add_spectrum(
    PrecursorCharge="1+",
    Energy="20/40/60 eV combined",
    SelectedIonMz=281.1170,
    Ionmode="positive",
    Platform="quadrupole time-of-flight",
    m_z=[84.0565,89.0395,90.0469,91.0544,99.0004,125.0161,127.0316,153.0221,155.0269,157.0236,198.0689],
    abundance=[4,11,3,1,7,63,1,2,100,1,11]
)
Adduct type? [M+H]+
Give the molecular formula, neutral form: C13H17ClN4O
Key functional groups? methoxy, secondary amine, benzene ring, aryl chloride
Write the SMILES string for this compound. COc1cc(Cl)ccc1CNC(C)c1ncnn1C
